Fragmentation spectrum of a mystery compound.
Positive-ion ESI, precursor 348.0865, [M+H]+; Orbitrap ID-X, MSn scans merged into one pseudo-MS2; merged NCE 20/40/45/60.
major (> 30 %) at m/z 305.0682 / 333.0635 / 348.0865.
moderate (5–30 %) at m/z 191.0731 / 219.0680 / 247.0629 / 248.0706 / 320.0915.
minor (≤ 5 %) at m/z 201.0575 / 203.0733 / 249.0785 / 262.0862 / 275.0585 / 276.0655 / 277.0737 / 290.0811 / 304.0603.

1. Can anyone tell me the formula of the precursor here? C20H14NO5+
2. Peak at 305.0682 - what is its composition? C18H11NO4+
3. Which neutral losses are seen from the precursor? CH3 (a methyl radical) to 333.0635; CO (carbon monoxide) to 320.0915
4. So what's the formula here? C20H13NO5
5. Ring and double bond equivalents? 15
6. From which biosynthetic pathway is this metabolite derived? Alkaloids; Tyrosine alkaloids
7. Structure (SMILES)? Cn1c(=O)c2c3c(ccc2c2ccc4cc5c(cc4c21)OCO5)OCO3
8. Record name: Hydroxysanguinarine
